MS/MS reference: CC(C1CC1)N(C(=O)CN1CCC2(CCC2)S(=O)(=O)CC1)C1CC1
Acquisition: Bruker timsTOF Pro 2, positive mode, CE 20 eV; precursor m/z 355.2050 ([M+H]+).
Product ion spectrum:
# Major (over 30%)
202.0902 [C9H16NO2S+],287.1431 [C13H23N2O3S+],355.2052 [C18H31N2O3S+]
# Moderate (5 to 30%)
289.1409
# Minor (up to 5%)
204.0869
CCS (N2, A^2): 188.2
